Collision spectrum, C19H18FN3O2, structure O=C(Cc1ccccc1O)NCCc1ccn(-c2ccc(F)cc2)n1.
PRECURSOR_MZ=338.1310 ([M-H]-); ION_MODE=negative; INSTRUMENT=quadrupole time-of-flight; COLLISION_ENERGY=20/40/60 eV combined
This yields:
strong (>30%): 107.0511 133.0299 338.1317
medium (5-30%): 106.0434 150.0566
CCS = 181.8
